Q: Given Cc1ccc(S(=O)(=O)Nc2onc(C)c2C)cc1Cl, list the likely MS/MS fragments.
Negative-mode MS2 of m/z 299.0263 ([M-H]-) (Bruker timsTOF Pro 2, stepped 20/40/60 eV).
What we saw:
| m/z | RelativeIntensity |
| ----- | ----- |
| 84.046 | 28 |
| 125.016 | 90 |
| 140.027 | 24 |
| 141.011 | 162 |
| 188.978 | 311 |
| 203.990 | 751 |
| 272.016 | 784 |
| 299.027 | 1000 |
Collision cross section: 166.8
